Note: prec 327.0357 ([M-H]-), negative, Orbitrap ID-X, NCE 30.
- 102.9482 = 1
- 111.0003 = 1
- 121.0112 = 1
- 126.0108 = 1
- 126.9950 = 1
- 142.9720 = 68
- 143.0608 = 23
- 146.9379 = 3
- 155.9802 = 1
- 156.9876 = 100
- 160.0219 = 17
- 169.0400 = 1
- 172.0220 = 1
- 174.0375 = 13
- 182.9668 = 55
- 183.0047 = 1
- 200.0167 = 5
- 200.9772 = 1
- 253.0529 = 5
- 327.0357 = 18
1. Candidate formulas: C17H13ClN2OS (-2.2 ppm), C14H16O5S2 (-2.9 ppm), C10H13FO11 (-3.7 ppm), C12H15F3O3S2 (+4.6 ppm); 51 CHNOPSFCl formulas within 5 ppm
2. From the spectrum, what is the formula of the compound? C17H13ClN2OS
3. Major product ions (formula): 200.0167 C11H6NOS-, 182.9668 C8H4ClOS-, 156.9876 C7H6ClS-, 143.0608 C9H7N2-, 142.9720 C6H4ClS-
4. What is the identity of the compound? 2-[(4-chlorophenyl)sulfanyl]-N-(5-quinolinyl)acetamide
5. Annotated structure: O=C(CSc1ccc(Cl)cc1)Nc1cccc2ncccc12
